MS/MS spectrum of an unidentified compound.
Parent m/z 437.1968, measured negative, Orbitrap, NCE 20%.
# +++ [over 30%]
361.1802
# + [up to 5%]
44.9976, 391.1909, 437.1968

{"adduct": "[M+HCOO]-", "formula": "C22H29FO5", "smiles": "CC1CC2C3CCC4=CC(=O)C=CC4(C)C3(F)C(O)CC2(C)C1(O)C(=O)CO"}
